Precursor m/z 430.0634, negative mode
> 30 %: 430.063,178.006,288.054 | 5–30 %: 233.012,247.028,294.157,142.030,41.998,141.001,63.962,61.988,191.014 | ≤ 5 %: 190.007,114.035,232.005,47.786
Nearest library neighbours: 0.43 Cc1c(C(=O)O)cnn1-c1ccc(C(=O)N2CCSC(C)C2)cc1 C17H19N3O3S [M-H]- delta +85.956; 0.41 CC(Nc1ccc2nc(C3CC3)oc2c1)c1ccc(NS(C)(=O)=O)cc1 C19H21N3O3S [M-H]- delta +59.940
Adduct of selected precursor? [M-H]-
What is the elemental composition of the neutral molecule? C20H18ClN3O4S
Fragment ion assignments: 288.054 C14H11ClN3O2-; 233.012 C11H6ClN2O2-; 178.006 C9H5ClNO-
Q: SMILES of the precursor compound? O=C(c1cc(=O)[nH]c2ccc(Cl)cc12)N1CCN(S(=O)(=O)c2ccccc2)CC1
MS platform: Orbitrap ID-X, MSn scans merged into one pseudo-MS2
Collision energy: stepped or merged NCE 20/40/45/60
